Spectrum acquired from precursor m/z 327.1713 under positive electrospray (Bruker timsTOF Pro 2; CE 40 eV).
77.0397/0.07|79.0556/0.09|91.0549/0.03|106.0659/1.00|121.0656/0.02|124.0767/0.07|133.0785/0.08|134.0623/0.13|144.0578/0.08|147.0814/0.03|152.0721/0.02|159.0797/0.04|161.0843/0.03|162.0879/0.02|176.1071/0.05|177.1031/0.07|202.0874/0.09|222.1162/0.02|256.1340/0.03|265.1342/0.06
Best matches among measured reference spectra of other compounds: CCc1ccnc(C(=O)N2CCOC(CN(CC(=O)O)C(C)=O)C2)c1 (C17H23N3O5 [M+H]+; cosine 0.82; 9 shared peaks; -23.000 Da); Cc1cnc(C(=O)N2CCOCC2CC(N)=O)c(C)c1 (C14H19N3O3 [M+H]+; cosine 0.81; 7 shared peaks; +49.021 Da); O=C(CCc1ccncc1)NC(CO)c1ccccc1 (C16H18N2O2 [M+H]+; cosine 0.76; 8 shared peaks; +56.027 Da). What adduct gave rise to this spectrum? [M+H]+. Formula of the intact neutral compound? C19H22N2O3. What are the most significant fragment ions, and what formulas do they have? 202.0874 C12H12NO2+; 177.1031 C10H13N2O+; 144.0578 C10H8O+; 134.0623 C8H8NO+; 133.0785 C8H9N2+; 106.0659 C7H8N+; 79.0556 C6H7+; 77.0397 C6H5+. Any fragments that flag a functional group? 77.0397 = phenyl. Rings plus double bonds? 10. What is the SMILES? c1cc(OC)cc(C2CN(C(=O)c3cc(C)c(C)cn3)CCO2)c1. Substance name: 4-(4,5-dimethylpyridine-2-carbonyl)-2-(3-methoxyphenyl)morpholine.
